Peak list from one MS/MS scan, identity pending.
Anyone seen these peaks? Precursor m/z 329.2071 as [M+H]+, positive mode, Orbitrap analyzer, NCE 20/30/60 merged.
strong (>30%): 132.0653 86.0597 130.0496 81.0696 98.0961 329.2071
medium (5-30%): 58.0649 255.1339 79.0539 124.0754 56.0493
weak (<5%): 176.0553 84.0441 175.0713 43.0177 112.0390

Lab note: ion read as [M+H]+, so M = 329.2071 - 1.0073 = 328.1998 Da.
Q: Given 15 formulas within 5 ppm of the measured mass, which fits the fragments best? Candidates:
C16H28N2O5 0.0 ppm, 100%
C9H28N8O3S -2.1 ppm, 71%
C10H29N6O4P +3.1 ppm, 71%
C17H24N6O -4.1 ppm, 59%
C9H25FN8O4 +4.7 ppm, 71%
For C16H28N2O5, m/z 175.0713 corresponds to C6H11N2O4+; C9H28N8O3S offers no such fragment.
Looks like C16H28N2O5 is the answer: fragments fit, 0.0 ppm, RDBE 4.
Working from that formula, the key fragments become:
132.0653 C5H10NO3+, loss of C11H19NO2
130.0496 C5H8NO3+, loss of C11H21NO2
98.0961 C6H12N+, loss of C10H17NO5
86.0597 C4H8NO+, loss of C12H21NO4
81.0696 C6H9+, loss of C10H20N2O5
Here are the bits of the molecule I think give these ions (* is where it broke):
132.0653 *N1CCOC(C(=O)O)C1
130.0496 *N1CCOC(C(=O)O)C1
98.0961 *NC1CC(*)C1(C)C
86.0597 *C1CN(*)CCO1
The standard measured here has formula C16H28N2O5 and structure C1(C(=O)O)CN(C(=O)NC2CC(OCCCC)C2(C)C)CCO1.
